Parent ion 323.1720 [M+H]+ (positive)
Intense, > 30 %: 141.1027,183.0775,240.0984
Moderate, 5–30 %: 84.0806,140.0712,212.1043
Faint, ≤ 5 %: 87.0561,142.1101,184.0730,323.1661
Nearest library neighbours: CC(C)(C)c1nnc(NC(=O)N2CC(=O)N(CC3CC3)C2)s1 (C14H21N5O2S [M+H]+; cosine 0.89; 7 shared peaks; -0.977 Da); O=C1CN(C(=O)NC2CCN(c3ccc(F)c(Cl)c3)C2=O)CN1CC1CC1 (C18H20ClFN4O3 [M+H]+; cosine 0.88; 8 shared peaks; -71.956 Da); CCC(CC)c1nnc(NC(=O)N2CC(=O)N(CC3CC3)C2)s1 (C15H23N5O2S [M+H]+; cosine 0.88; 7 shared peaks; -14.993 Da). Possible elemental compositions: C15H22N4O4 (+1.9 ppm), C14H25F2N2O2P (+7.9 ppm), C10H20F2N8O2 (-9.3 ppm); 26 CHNOPSFCl formulas within 10 ppm. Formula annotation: C15H22N4O4. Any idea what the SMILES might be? O=C1CN(C(=O)NCCCN2C(=O)CCC2=O)CN1CC1CC1. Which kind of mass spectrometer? Bruker timsTOF Pro 2. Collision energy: 20 eV. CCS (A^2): 183.2.
